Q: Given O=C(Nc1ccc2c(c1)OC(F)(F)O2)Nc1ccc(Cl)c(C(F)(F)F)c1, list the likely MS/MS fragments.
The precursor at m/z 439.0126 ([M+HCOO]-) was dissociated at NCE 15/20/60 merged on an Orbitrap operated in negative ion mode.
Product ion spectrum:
393.0056 = 1000,
193.9985 = 878,
106.0296 = 123,
172.0216 = 46,
78.0347 = 39
